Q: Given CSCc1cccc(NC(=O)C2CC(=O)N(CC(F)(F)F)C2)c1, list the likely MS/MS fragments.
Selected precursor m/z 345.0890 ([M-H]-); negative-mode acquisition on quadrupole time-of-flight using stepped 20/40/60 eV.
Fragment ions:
intense: 206.065 / 234.060 / 345.089. moderate: 106.067 / 112.020 / 152.054 / 159.069 / 160.022 / 180.028 / 186.057 / 187.064 / 325.084.
CCS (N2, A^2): 182.5
